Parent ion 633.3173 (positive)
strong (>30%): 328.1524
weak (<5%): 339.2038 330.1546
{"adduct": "[2M+Na]+", "formula": "C17H23NO4", "fragments": "328.1524 C17H23NNaO4+", "instrument": "Bruker timsTOF Pro 2", "collision_energy": "40 eV", "ccs": "254.4"}
